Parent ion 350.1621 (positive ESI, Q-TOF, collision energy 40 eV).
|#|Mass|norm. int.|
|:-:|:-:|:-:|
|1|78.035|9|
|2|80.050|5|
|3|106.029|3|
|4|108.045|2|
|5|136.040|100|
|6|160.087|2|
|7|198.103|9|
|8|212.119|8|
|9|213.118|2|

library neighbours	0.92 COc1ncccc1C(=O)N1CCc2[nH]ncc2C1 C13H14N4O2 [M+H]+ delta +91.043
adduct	[M+H]+
formula	C19H19N5O2
fragments	198.103 C12H12N3+; 136.040 C7H6NO2+; 80.050 C5H6N+; 78.035 C5H4N+
smiles	COc1ncccc1C(=O)N1CCCC1c1nc(-c2ccccc2)n[nH]1
